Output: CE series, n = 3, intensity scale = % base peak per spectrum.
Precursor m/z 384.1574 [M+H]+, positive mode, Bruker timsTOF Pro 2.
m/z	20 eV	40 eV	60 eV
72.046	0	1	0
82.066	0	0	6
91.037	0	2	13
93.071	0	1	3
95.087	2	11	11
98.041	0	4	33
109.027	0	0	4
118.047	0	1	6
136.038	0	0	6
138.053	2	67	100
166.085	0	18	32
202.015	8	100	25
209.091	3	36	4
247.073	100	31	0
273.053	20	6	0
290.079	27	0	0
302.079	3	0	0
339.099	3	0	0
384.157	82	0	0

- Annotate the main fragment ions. 290.079 C8H15F3N3O3S+, 273.053 C8H12F3N2O3S+, 209.091 C8H12F3N2O+, 202.015 C5H7F3NO2S+, 138.053 C5H7F3N+, 95.087 C7H11+, 91.037 C4H5F2+
- Formula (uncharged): C15H24F3N3O3S
- Give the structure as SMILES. CN(C)S(=O)(=O)C1CN(C(=O)NCC2=CCCCC2)CC1C(F)(F)F
